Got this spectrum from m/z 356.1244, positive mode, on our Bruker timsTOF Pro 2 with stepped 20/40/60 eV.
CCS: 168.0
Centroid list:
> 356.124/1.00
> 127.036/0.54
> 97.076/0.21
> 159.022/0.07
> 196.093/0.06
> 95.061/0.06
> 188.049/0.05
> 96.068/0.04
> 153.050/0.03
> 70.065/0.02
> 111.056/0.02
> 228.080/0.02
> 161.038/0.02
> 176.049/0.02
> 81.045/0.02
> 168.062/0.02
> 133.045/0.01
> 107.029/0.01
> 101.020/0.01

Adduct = [M+H]+
Formula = C16H19F2N3O2S
Smiles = Cc1cnn(C)c1S(=O)(=O)N1CCCC1Cc1cc(F)ccc1F
